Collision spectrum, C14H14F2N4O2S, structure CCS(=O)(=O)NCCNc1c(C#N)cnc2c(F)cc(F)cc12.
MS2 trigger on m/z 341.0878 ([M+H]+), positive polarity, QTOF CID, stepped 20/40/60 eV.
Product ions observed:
341.0887 (1.000) / 247.0790 (0.027) / 232.0694 (0.042) /
218.0525 (0.117) / 206.0530 (0.678) / 205.0573 (0.052) /
204.0489 (0.028) / 186.0474 (0.065) / 180.0489 (0.020) /
165.0393 (0.022) / 159.0363 (0.062) / 152.0311 (0.027) /
136.0431 (0.098) / 132.0246 (0.022) / 101.0602 (0.024)
CCS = 172.8
